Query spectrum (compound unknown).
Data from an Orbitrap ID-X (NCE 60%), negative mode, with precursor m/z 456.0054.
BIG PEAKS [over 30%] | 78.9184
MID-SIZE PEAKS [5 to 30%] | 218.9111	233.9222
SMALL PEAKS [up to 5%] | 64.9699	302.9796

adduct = [M-H]-
formula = C17H20BrN3O3S2
groups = sulfonamide; urea; benzene ring; piperazine; thiophene; aryl bromide
smiles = CC(NC(=O)N1CCN(S(=O)(=O)c2cccc(Br)c2)CC1)c1cccs1
